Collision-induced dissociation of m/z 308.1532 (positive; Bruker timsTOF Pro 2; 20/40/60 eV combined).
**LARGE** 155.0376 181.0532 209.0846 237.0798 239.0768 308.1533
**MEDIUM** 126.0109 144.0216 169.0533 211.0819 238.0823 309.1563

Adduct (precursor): [M+H]+. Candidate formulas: C16H22ClN3O (+2.6 ppm), C14H27ClNO2P (-2.8 ppm), C14H26FNOS2 (+6.3 ppm), C9H19ClFN9 (+7.6 ppm), C9H18F5N5O (+9.0 ppm); 24 CHNOPSFCl formulas within 10 ppm. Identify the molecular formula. C16H22ClN3O. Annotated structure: Cc1ccnc(N2CCCC(C(=O)NCC3CC3)C2)c1Cl.
